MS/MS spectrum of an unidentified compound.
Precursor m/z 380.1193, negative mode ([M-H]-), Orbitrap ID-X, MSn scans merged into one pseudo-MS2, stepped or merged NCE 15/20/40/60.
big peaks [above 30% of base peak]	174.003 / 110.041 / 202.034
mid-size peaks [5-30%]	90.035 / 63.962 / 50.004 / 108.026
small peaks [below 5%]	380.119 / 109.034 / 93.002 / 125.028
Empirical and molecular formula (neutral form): C16H20FN5O3S. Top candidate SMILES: CCS(=O)(=O)c1cc(F)ccc1NC(=O)NC1CCCn2nc(C)nc21.
